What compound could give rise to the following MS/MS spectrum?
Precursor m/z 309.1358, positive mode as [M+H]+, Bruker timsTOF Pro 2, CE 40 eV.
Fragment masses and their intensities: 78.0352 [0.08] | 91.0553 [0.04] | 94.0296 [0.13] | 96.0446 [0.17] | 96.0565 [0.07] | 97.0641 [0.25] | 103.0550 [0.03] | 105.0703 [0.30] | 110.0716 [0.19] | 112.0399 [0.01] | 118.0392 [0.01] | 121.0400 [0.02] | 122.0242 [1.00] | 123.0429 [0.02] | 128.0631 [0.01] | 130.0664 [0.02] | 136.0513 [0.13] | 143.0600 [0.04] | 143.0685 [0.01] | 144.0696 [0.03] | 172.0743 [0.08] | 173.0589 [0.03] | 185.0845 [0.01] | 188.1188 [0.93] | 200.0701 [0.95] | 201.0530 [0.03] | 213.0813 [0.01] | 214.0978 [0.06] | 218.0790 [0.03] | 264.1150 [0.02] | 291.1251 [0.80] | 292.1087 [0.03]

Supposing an [M+H]+ ion, M works out to 309.1358 - 1.0073 = 308.1285 Da.
Candidate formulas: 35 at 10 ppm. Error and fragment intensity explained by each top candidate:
C14H17FN4O3 +0.2 ppm, 100%
C17H16N4O2 +3.9 ppm, 100%
C14H20N4O2S -7.1 ppm, 100%
C10H13FN10O +8.9 ppm, 100%
Parsimony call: C17H16N4O2 (+3.9 ppm, RDBE 12) beats C14H17FN4O3, which covers the fragments equally but needs more heteroatom kinds.
Top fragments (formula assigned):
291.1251 C17H15N4O+, loss of water (H2O)
188.1188 C11H14N3+, loss of C6H3NO2
136.0513 C6H6N3O+, loss of C11H11NO
122.0242 C6H4NO2+, loss of C11H13N3
110.0716 C5H8N3+, loss of C12H9NO2
105.0703 C8H9+, loss of C9H8N4O2
96.0446 C5H6NO+, loss of C12H11N3O
94.0296 C5H4NO+, loss of C12H13N3O
78.0352 C5H4N+, loss of C12H13N3O2
These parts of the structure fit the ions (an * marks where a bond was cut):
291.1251 *c1ccc(C(=O)Nc2cc(CCc3ccccc3)n[nH]2)cn1
188.1188 *Nc1cc(CCc2ccccc2)n[nH]1
136.0513 *CCc1cc(NC(*)=O)[nH]n1
122.0242 *C(=O)c1ccc(O)nc1
Our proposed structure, O=C(Nc1cc(CCc2ccccc2)n[nH]1)c1ccc(O)nc1, matches the formula C17H16N4O2.
